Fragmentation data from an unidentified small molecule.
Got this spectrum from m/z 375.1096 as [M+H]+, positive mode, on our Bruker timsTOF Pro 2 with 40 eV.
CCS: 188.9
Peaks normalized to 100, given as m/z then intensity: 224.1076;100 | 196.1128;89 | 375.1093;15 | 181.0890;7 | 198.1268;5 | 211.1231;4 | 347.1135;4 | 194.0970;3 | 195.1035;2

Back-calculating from [M+H]+, 375.1096 - 1.0073 yields a neutral mass of 374.1023 Da.
Only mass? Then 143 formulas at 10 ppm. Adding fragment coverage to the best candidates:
C17H15FN4O5 -0.9 ppm, 100%
C18H19N2O5P -2.2 ppm, 100%
C18H16F2N4OS +2.8 ppm, 100%
Fragment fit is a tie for C18H16F2N4OS and C17H15FN4O5. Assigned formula C18H16F2N4OS (+2.8 ppm, RDBE 12).
How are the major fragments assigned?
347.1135 C17H17F2N4S+, loss of carbon monoxide (CO)
224.1076 C15H14NO+, loss of C3H3F2N3S
211.1231 C14H15N2+, loss of C4H2F2N2OS
198.1268 C14H16N+, loss of C4HF2N3OS
Product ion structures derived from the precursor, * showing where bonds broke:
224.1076 *C(=O)c1c2c(nc3ccc(C)cc13)CCCC2
198.1268 *c1c2c(nc3ccc(C)cc13)CCCC2
The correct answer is N-[5-(difluoromethyl)-1,3,4-thiadiazol-2-yl]-7-methyl-1,2,3,4-tetrahydroacridine-9-carboxamide, C18H16F2N4OS, SMILES Cc1ccc2nc3c(c(C(=O)Nc4nnc(C(F)F)s4)c2c1)CCCC3.
